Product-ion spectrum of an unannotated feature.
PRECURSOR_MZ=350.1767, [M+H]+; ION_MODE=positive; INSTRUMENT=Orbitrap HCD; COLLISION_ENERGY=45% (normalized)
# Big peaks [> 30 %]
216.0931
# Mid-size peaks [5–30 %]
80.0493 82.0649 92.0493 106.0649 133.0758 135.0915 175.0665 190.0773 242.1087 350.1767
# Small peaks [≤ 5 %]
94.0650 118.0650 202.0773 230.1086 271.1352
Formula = C20H20FN5
Rdbe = 13
Smiles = Fc1c(-c2ccccc2)ncnc1N1CCN(Cc2ccncc2)CC1
